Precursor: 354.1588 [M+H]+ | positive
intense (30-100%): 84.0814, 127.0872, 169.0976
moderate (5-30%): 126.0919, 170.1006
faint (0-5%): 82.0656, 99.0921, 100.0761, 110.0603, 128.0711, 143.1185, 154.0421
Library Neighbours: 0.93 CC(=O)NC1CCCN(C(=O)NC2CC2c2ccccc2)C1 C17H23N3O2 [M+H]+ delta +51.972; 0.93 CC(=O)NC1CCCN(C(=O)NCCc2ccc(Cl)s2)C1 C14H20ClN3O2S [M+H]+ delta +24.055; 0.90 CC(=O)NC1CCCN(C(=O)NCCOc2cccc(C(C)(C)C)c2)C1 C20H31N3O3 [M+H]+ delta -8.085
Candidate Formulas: C17H24ClN3O3 (+2.6 ppm), C17H24ClF4N (-5.1 ppm), C22H24ClNO (-8.8 ppm); 54 CHNOPSFCl formulas within 10 ppm
Formula: C17H24ClN3O3
Precursor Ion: C17H25ClN3O3+
Fragments: 169.0976 C8H13N2O2+; 127.0872 C6H11N2O+; 84.0814 C5H10N+
Diagnostic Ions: 84.0814 = tetrahydropyridinium (piperidine type)
Smiles: COC(CNC(=O)N1CCCC(NC(C)=O)C1)c1ccc(Cl)cc1
Instrument: Bruker timsTOF Pro 2
Collision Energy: 40 eV
Ccs: 178.8
